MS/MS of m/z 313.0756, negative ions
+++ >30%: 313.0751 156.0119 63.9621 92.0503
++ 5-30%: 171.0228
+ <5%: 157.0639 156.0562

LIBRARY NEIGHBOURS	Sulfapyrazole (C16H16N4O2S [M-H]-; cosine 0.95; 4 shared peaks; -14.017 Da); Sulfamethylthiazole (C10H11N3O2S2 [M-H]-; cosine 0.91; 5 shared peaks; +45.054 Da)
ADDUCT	[M-H]-
NEUTRAL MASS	314.0837
FORMULA	C15H14N4O2S
PRECURSOR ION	C15H13N4O2S-
FRAGMENTS	171.0228 C6H7N2O2S-; 157.0639 C9H7N3-; 156.0119 C6H6NO2S-; 92.0503 C6H6N-; 63.9621 O2S-
CLASS	Organoheterocyclic compounds > Azoles > Pyrazoles
NAME	sulfaphenazole
SMILES	Nc1ccc(S(=O)(=O)Nc2ccnn2-c2ccccc2)cc1
INSTRUMENT	Orbitrap ID-X, MSn scans merged into one pseudo-MS2
COLLISION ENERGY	NCE 20/40/45/60 merged
